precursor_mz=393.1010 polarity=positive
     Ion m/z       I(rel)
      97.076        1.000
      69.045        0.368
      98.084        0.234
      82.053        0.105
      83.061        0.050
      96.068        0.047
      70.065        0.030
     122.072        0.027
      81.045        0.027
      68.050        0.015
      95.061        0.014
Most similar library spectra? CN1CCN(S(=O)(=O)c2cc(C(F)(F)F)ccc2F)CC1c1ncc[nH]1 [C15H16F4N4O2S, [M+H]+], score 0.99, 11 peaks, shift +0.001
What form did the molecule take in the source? [M+H]+
Which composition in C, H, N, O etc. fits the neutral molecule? C15H16F4N4O2S
Annotation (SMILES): N1(S(=O)(=O)c2ccc(F)c(C(F)(F)F)c2)CCN(C)C(c2ncc[nH]2)C1
Which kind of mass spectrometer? Bruker timsTOF Pro 2
Energy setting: 60 eV
Collision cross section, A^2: 182.1
